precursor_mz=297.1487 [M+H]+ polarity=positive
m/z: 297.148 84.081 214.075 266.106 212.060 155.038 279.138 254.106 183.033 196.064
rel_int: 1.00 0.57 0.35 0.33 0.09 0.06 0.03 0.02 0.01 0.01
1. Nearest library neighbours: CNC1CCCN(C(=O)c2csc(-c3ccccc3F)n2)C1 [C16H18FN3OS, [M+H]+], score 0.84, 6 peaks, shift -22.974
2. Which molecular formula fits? C14H21ClN4O
3. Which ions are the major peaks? 266.106 C13H17ClN3O+, 214.075 C9H13ClN3O+, 84.081 C5H10N+
4. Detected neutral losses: CH5N (methylamine) to 266.106
5. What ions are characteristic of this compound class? 84.081 = tetrahydropyridinium (piperidine type)
6. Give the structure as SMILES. CNC1CCN(C(=O)c2nc(C(C)C)ncc2Cl)CC1
7. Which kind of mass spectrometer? Bruker timsTOF Pro 2
8. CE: 20 eV
9. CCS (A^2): 166.7
